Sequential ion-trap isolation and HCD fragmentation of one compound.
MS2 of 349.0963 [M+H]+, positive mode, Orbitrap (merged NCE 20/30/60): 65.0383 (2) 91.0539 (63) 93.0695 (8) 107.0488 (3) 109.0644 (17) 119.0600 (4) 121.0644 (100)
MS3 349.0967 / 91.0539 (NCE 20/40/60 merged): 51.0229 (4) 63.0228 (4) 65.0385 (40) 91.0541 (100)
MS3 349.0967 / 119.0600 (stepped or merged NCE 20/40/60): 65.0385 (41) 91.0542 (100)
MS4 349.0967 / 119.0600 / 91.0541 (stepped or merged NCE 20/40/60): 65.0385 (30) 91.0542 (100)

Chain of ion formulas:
C15H17N4O4S+, minus C8H10N4O4S gives C7H7+
{"formula": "C15H16N4O4S", "smiles": "COc1ccccc1Cn1cnc2c(c(S(C)(=O)=O)nn2C)c1=O"}
